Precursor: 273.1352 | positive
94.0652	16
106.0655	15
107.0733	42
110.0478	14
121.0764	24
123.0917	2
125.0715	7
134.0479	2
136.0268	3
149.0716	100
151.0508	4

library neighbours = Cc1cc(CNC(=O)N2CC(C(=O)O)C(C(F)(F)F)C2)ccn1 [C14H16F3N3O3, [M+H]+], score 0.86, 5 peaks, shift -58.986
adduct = [M+H]+
candidate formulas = C14H16N4O2 (+2.2 ppm), C12H21N2O3P (-3.9 ppm), C7H21FN6S2 (+9.6 ppm); 19 CHNOPSFCl formulas within 10 ppm
formula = C14H16N4O2
smiles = c1ccc(NC(=O)NCc2ccncc2C)c(OC)n1
name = 3-(2-methoxypyridin-3-yl)-1-[(3-methylpyridin-4-yl)methyl]urea
instrument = Bruker timsTOF Pro 2
collision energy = 40 eV
ccs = 170.6
